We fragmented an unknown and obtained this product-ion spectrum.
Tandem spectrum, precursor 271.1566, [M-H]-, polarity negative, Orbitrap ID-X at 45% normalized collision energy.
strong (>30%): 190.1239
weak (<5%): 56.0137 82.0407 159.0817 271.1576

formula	C15H20N4O
smiles	CN(Cc1ncn[nH]1)C(=O)c1ccccc1C(C)(C)C
